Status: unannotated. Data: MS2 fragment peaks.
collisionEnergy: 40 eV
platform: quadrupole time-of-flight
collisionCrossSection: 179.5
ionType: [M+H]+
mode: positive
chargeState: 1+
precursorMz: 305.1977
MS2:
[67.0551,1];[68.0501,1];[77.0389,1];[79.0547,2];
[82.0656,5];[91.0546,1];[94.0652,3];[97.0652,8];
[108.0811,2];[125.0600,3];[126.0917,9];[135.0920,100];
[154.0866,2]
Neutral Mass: 304.1899
Precursor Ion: C16H25N4O2+
Fragments: 135.0920 C8H11N2+, 126.0917 C7H12NO+, 97.0652 C6H9O+
Formula: C16H24N4O2
Rdbe: 7
Groups: amide, secondary amine, pyrrolidine, pyrazole
Smiles: Cn1nc(CNC(=O)C23CNCC2CCOC3)cc1C1CC1
